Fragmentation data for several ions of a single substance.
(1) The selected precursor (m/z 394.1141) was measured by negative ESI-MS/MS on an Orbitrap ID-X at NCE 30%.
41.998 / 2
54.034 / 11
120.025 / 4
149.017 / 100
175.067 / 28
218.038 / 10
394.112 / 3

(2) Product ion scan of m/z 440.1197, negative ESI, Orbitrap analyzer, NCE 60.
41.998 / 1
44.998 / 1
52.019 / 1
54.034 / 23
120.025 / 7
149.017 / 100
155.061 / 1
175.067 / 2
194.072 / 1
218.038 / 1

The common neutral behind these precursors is 395.1214 from 394.1141 as [M-H]-, 395.1215 from 440.1197 as [M+HCOO]-.
{"formula": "C20H18FN5OS", "fragments": "from the [M+HCOO]- precursor, 54.034 C3H4N-", "smiles": "Cn1nc(-c2ccc(F)cc2)cc1C(=O)NCCn1ccc(-c2ccsc2)n1"}
